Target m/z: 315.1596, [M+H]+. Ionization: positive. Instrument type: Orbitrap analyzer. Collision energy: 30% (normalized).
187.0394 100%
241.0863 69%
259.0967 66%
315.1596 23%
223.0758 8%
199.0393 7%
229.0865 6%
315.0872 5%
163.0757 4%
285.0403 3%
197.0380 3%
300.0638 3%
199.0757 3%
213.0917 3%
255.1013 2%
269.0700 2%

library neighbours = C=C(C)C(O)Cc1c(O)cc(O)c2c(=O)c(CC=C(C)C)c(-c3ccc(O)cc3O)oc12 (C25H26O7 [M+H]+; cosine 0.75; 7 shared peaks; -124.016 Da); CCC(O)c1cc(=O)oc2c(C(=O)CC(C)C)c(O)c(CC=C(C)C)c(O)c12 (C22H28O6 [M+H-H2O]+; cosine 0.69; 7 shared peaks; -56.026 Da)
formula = C19H22O4
precursor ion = C19H23O4+
class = Phenylpropanoids and polyketides > Coumarins and derivatives > Furanocoumarins
smiles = c12c(cc3ccc(=O)oc3c1CC=C(C)C)CC(C(C)(C)O)O2
